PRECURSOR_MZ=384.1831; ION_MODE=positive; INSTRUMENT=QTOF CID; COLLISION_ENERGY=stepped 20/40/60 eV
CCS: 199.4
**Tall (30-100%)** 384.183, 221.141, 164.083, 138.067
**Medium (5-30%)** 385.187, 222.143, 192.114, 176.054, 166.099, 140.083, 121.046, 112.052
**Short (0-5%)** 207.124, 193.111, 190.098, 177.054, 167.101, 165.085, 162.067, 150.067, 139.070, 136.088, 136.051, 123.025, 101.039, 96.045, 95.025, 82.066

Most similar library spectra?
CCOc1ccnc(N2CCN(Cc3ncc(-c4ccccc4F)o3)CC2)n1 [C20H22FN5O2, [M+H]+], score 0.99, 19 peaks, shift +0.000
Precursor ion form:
[M+H]+
Possible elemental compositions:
C20H22FN5O2 (+0.2 ppm), C12H23F6N5O2 (+0.6 ppm), C17H26ClN5O3 (+8.9 ppm), C11H26ClN9O4 (-9.9 ppm); 64 CHNOPSFCl formulas within 10 ppm
Which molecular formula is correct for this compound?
C20H22FN5O2
Structure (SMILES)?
CCOc1ccnc(N2CCN(Cc3ncc(-c4cccc(F)c4)o3)CC2)n1
What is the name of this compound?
4-ethoxy-2-(4-{[5-(3-fluorophenyl)-1,3-oxazol-2-yl]methyl}piperazin-1-yl)pyrimidine
